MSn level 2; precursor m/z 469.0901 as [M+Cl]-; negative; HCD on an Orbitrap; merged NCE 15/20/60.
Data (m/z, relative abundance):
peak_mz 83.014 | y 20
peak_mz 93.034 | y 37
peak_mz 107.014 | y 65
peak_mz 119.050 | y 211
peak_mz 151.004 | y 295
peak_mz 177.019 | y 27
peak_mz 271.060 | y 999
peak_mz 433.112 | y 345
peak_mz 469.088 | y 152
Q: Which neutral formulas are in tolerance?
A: C13H26N2O12S (+0.1 ppm), C21H22O10 (-1.4 ppm), C19H22ClF3N2O4 (-3.0 ppm), C10H24ClF4N6O4P (-3.3 ppm); 139 CHNOPSFCl formulas within 5 ppm
Q: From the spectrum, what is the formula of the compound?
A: C21H22O10
Q: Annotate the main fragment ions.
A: 433.112 C21H21O10-, 271.060 C15H11O5-, 151.004 C7H3O4-, 119.050 C8H7O-, 107.014 C6H3O2-
Q: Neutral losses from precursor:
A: ClH (hydrogen chloride) to 433.112
Q: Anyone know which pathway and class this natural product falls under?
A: Shikimates and Phenylpropanoids; Flavonoids; Flavanones
Q: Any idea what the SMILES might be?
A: Oc1ccc(C2CC(=O)c3c(O)cc(OC4OC(CO)C(O)C(O)C4O)cc3O2)cc1
Q: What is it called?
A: Prunin
